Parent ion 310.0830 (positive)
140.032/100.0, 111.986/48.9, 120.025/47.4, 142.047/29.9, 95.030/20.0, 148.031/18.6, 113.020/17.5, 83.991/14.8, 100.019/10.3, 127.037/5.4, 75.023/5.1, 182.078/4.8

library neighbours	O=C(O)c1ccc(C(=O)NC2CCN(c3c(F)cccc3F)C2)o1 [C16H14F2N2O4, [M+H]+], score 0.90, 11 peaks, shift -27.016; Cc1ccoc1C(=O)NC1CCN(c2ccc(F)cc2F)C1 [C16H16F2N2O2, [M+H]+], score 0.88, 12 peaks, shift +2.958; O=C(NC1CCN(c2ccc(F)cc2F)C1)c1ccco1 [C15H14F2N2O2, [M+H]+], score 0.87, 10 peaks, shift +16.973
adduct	[M+H]+
neutral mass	309.0747
formula	C14H13F2N3OS
precursor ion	C14H14F2N3OS+
fragments	142.047 C7H6F2N+, 140.032 C7H4F2N+, 113.020 C6H3F2+, 111.986 C4H2NOS+, 83.991 C3H2NS+
name	N-[1-(2,6-difluorophenyl)pyrrolidin-3-yl]-1,3-thiazole-4-carboxamide
smiles	O=C(NC1CCN(c2c(F)cccc2F)C1)c1cscn1
instrument	Bruker timsTOF Pro 2
collision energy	60 eV
ccs	162.6
